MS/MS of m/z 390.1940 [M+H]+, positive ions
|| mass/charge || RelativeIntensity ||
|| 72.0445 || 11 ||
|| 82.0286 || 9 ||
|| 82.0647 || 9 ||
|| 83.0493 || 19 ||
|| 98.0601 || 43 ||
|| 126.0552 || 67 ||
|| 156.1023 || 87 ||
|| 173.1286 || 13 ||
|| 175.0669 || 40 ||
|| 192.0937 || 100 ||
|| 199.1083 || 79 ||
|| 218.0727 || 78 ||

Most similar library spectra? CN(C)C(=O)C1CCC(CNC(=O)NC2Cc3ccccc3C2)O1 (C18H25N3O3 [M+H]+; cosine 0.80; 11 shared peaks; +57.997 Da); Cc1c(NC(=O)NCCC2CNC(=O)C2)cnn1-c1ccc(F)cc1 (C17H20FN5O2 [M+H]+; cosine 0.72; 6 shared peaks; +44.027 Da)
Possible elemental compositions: C19H24FN5O3 (+1.0 ppm), C14H27N7O4S (+5.7 ppm), C16H34ClFNO4P (-7.9 ppm); 75 CHNOPSFCl formulas within 10 ppm
Empirical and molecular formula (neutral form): C19H24FN5O3
Write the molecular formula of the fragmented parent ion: C19H25FN5O3+
Assigned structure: CN(C)C(=O)C1CCC(CNC(=O)NCc2ccc(-n3ccnc3)c(F)c2)O1
Instrument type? Bruker timsTOF Pro 2
Collision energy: 40 eV
Collision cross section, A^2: 188.9
